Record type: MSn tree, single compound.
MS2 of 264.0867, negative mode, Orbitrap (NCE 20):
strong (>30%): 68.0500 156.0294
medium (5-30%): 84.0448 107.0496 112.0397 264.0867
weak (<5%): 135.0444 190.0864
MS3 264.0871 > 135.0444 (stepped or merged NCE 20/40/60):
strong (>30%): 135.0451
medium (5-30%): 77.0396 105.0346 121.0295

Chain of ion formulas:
C13H14NO5- -(C5H7NO3)-> C8H7O2-
Adduct: [M-H]-
Formula: C13H15NO5
Smiles: O=C(O)C1COCCN1C(=O)OCc1ccccc1
Name: 4-Cbz-Morpholine-3-carboxylic acid
